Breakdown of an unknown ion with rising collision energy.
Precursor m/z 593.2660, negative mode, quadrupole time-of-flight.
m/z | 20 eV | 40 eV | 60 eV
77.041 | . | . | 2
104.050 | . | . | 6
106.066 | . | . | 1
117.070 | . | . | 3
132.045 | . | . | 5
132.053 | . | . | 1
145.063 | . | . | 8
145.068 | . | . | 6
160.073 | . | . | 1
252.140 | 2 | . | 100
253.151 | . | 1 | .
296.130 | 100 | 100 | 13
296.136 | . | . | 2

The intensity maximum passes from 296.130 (C18H18NO3-) at low energy to 252.140 (C17H18NO-) at high energy.
ADDUCT: [2M-H]-
FORMULA: C18H19NO3
SMILES: Cc1cccc(CCC(=O)NCc2cccc(C(=O)O)c2)c1
